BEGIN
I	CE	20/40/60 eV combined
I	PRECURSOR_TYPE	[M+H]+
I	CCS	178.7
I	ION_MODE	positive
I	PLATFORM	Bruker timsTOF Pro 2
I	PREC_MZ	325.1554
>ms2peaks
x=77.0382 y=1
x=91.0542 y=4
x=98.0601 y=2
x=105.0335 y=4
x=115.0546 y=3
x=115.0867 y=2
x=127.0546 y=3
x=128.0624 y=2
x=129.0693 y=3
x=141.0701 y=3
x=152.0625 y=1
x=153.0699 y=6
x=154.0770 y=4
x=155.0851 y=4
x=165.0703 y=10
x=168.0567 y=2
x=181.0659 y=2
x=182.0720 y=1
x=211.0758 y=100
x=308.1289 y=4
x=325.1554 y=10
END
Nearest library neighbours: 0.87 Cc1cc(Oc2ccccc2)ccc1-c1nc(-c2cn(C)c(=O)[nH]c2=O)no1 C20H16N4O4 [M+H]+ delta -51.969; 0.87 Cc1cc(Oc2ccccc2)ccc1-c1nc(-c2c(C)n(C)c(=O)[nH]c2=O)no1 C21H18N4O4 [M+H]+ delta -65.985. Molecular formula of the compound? C19H20N2O3. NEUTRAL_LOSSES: H3N (ammonia) to 308.1289. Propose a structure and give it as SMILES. c1ccccc1Cc1ccc(O)c(C(=O)NC2CCC(=O)NC2)c1.
